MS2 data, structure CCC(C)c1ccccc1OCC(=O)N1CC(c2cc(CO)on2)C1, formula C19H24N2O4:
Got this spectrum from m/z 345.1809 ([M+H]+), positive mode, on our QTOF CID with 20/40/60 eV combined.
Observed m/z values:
77.040 (66, C6H5+), 91.055 (80, C7H7+), 107.050 (75, C7H7O+), 108.046 (28, C6H6NO+), 121.066 (64, C8H9O+), 126.056 (269, C6H8NO2+), 155.083 (100, C7H11N2O2+), 163.113 (23, C11H15O+), 167.083 (162, C8H11N2O2+), 195.077 (24, C9H11N2O3+), 196.085 (49, C9H12N2O3+), 289.119 (999, C15H17N2O4+), 345.182 (269, C19H25N2O4+)
CCS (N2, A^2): 191.9
